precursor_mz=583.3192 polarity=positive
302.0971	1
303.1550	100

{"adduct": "[2M+Na]+", "neutral_mass": "280.1648", "formula": "C12H20N6O2", "precursor_ion": "C24H40N12NaO4+", "fragments": "303.1550 C12H20N6NaO2+", "rdbe": "6", "instrument": "Bruker timsTOF Pro 2", "collision_energy": "20 eV", "ccs": "228.3"}
